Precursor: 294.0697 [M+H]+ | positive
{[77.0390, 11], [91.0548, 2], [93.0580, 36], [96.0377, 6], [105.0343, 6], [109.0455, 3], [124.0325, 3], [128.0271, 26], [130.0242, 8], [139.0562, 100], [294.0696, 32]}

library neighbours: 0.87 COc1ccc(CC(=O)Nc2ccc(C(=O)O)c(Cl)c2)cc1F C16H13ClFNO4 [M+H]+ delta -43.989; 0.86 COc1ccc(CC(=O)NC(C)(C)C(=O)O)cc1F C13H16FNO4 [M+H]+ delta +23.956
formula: C15H13ClFNO2
fragments: 139.0562 C8H8FO+, 96.0377 C6H5F+, 77.0390 C6H5+
diagnostic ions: 109.0455 = fluorobenzyl, 77.0390 = phenyl
rdbe: 9
groups: amide, methoxy, benzene ring, aryl fluoride, aryl chloride
smiles: COc1ccc(CC(=O)Nc2cccc(Cl)c2)cc1F
instrument: Bruker timsTOF Pro 2
collision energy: stepped 20/40/60 eV
ccs: 169.6
